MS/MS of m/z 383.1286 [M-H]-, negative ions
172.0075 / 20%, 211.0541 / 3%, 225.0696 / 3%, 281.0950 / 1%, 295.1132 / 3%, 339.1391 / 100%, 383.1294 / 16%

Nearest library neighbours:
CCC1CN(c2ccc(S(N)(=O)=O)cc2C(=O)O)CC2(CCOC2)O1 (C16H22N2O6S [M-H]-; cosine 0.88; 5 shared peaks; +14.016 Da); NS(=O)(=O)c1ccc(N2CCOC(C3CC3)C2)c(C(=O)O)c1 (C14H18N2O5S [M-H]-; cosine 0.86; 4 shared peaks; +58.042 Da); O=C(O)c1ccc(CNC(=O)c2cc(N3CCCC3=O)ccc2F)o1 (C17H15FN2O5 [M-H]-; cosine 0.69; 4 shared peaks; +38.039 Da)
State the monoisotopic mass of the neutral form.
384.1355
Formula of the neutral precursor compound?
C17H24N2O6S
Key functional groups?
carboxylic acid; aniline nitrogen; sulfonamide; benzene ring; morpholine
Q: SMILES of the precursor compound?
CC1CC2(CCO1)CN(c1ccc(S(N)(=O)=O)cc1C(=O)O)CC(C)O2
Name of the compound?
2-{2,8-dimethyl-1,9-dioxa-4-azaspiro[5.5]undecan-4-yl}-5-sulfamoylbenzoic acid
Instrument:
Bruker timsTOF Pro 2
Which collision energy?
20 eV
Collision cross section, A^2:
192.6
